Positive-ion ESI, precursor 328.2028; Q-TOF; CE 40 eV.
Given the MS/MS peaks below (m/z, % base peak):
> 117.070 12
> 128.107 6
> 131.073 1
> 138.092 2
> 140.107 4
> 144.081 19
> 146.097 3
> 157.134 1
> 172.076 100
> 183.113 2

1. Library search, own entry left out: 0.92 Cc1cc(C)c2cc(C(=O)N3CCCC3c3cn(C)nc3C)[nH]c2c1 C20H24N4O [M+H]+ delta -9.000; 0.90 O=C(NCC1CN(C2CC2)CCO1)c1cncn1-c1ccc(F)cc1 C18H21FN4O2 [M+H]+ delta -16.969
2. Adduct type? [M+H]+
3. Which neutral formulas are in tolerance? C19H25N3O2 (+2.6 ppm), C12H30FN5S2 (+8.7 ppm), C24H25N (-9.7 ppm); 28 CHNOPSFCl formulas within 10 ppm
4. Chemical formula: C19H25N3O2
5. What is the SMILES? Cc1ccc2[nH]c(C(=O)NCC3CN(C4CC4)CCO3)cc2c1C
